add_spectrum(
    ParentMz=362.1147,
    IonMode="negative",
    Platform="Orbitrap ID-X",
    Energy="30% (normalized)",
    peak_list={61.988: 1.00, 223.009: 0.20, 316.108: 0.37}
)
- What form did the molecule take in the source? [M+HCOO]-
- Possible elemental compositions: C19H15N3O2 (+0.2 ppm), C12H25Cl2NO4 (+1.4 ppm), C9H13F2N9O2 (+1.5 ppm), C8H18ClF2N7O2 (-4.3 ppm), C17H20NO3P (-5.0 ppm); 26 CHNOPSFCl formulas within 5 ppm
- What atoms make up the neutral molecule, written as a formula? C19H15N3O2
- MS2 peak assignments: 316.108 C19H14N3O2-
